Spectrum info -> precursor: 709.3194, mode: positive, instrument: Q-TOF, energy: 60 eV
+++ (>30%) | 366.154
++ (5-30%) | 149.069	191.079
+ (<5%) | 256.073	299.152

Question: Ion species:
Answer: [2M+Na]+
Question: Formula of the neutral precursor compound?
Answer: C17H21N5O3
Question: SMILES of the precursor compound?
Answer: COc1ccc(-n2nnc(C(=O)N3CCCCC3C(N)=O)c2C)cc1
